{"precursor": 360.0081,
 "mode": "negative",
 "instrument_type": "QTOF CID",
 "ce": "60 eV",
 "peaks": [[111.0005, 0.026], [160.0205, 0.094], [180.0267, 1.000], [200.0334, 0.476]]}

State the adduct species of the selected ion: [M-H]-. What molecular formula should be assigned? C15H11ClF3NO2S. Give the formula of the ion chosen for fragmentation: C15H10ClF3NO2S-. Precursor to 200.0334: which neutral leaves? C6H5ClOS. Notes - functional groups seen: amide, benzene ring, trifluoromethyl, aryl chloride. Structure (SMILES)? O=C(CS(=O)c1ccc(Cl)cc1)Nc1ccc(C(F)(F)F)cc1.
